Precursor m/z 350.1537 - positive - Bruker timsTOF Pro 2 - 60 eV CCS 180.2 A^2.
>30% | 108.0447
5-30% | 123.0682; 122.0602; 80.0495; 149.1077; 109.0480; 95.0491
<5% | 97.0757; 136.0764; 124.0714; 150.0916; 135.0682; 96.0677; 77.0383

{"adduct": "[M+H]+", "formula": "C17H23N3O3S", "fragments": "123.0682 C7H9NO+, 122.0602 C7H8NO+, 97.0757 C5H9N2+, 95.0491 C6H7O+, 80.0495 C5H6N+", "smiles": "COc1ccc(N(C(C)C2CC2)S(=O)(=O)c2cn(C)c(C)n2)cc1"}
